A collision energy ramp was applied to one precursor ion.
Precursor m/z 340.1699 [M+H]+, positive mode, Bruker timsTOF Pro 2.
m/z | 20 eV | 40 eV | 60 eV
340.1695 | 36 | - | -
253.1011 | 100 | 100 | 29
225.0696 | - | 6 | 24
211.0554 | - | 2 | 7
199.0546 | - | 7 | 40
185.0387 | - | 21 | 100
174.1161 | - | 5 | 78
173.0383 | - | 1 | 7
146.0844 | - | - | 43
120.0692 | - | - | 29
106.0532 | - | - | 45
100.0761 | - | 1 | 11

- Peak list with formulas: 253.1011 C12H17N2O2S+; 225.0696 C10H13N2O2S+; 174.1161 C11H14N2+; 146.0844 C9H10N2+; 120.0692 C7H8N2+; 106.0532 C6H6N2+; 100.0761 C5H10NO+
- Molecular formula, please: C16H25N3O3S
- Structure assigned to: 4-{[1-(5-methanesulfonylpyridin-2-yl)piperidin-4-yl]methyl}morpholine
- Proposed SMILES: CS(=O)(=O)c1ccc(N2CCC(CN3CCOCC3)CC2)nc1
